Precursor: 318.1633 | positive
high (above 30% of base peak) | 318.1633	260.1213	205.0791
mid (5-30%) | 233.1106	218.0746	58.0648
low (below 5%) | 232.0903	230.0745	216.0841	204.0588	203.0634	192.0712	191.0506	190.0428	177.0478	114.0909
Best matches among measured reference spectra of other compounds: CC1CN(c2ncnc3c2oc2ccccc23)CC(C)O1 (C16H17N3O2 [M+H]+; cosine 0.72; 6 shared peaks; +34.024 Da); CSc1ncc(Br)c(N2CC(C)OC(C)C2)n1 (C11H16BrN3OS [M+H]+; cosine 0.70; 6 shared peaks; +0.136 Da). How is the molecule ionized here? [M+H]+. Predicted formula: C17H23N3OS. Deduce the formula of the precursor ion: C17H24N3OS+. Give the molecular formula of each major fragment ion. 260.1213 C14H18N3S+; 232.0903 C12H14N3S+; 218.0746 C11H12N3S+; 205.0791 C11H13N2S+; 58.0648 C3H8N+. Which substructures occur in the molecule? morpholine, thiophene, pyrimidine. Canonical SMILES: CC1CN(c2ncnc3sc4c(c23)CCCCC4)CC(C)O1. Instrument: Orbitrap ID-X. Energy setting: NCE 60.
